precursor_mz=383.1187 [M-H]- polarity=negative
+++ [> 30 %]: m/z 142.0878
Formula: C18H22ClFN2O4
Fragments: 142.0878 C7H12NO2-
Groups: carboxylic acid, urea, benzene ring, piperidine, aryl fluoride, aryl chloride
Name: rac-1-{[(2R,3S)-2-(4-chloro-3-fluorophenyl)oxolan-3-yl]carbamoyl}-4-methylpiperidine-4-carboxylic acid
Smiles: CC1(C(=O)O)CCN(C(=O)NC2CCOC2c2ccc(Cl)c(F)c2)CC1
Instrument: Bruker timsTOF Pro 2
Collision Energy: 60 eV
Ccs: 186.7
